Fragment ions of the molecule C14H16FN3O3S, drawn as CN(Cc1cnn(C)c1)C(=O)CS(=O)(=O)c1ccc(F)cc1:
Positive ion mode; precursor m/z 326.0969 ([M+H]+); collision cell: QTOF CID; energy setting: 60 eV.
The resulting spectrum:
abundant, > 30 %: 95.061 [C5H7N2+]
less abundant, 5–30 %: 110.073; 124.088
low abundance, ≤ 5 %: 68.051 [C4H6N+]; 97.075 [C5H9N2+]; 69.060
Collision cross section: 172.4
